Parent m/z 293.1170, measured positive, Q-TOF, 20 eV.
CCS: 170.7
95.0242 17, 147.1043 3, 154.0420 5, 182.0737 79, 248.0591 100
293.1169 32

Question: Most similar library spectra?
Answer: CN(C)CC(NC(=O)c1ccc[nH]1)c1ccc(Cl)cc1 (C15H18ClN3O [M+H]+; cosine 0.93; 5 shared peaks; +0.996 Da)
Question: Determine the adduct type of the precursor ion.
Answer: [M+H]+
Question: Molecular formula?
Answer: C14H17ClN4O
Question: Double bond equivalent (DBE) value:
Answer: 8
Question: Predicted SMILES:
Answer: c1cc(C(CN(C)C)NC(=O)c2cc[nH]n2)ccc1Cl
